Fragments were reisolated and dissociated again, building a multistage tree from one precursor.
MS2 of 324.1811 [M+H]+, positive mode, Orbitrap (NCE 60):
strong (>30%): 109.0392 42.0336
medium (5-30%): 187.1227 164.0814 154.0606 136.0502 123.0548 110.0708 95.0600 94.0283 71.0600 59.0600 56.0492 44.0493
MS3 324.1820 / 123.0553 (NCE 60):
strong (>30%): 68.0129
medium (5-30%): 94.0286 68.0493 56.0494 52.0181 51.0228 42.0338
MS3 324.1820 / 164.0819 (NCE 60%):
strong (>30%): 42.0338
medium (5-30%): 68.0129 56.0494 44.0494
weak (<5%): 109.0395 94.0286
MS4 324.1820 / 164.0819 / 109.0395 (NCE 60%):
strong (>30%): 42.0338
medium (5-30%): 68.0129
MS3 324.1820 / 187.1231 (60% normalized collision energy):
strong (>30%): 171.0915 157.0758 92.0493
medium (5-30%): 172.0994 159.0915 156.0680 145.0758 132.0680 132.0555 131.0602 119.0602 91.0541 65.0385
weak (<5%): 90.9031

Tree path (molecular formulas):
C18H22N5O+, minus C12H15N3 gives C6H7N2O+
C18H22N5O+, minus C10H12N2 gives C8H10N3O+, minus C3H5N gives C5H5N2O+
C18H22N5O+, minus C6H7N3O gives C12H15N2+
formula	C18H21N5O
smiles	c12ccccc1nc(C(C)C)n2C1CN(c2cc(=O)n(C)cn2)C1
